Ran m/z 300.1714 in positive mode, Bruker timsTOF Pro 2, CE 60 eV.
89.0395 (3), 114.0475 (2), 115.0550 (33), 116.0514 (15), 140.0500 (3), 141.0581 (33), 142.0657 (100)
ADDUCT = [M+H]+
CANDIDATE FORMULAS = C12H24F3N3S (-0.6 ppm), C17H21N3O2 (+2.5 ppm), C14H25ClF3N (+4.6 ppm), C9H26ClN7S (-5.9 ppm), C14H25N3O2S (-8.8 ppm); 22 CHNOPSFCl formulas within 10 ppm
FORMULA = C17H21N3O2
SMILES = COCC(=O)N1CCN(Cc2cccc3cccnc23)CC1
